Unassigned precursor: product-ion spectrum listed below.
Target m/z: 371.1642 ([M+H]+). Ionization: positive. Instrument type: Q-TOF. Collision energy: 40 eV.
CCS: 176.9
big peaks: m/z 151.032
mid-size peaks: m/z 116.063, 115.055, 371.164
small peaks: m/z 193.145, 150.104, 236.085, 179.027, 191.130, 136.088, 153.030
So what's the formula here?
C20H23ClN4O
Proposed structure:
Clc1ccc(C2(C(=O)N3CCCN(c4ccc(C)nn4)CC3)CC2)cc1
